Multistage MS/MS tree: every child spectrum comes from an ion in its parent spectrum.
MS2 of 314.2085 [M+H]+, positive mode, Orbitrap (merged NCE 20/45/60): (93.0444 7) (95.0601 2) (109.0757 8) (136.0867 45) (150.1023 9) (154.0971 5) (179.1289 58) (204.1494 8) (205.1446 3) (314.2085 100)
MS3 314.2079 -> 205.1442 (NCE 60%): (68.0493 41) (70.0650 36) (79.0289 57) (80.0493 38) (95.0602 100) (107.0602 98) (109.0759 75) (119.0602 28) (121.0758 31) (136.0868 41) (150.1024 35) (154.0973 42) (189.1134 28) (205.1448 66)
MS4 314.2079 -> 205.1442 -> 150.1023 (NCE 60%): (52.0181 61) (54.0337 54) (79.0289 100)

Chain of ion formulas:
C16H24N7+ -(C5H7N3)-> C11H17N4+ -(C3H5N)-> C8H12N3+
What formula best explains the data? C16H23N7. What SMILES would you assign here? Cc1cc(N(C)C)nc(N2CCN(c3nccnc3C)CC2)n1.
